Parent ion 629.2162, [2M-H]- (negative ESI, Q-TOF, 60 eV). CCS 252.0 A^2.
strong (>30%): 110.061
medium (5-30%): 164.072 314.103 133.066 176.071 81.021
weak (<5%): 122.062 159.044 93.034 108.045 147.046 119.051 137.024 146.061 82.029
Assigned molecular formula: C17H17NO5
Structure, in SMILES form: Cc1oc(CNC(=O)C2COc3ccccc3C2)cc1C(=O)O
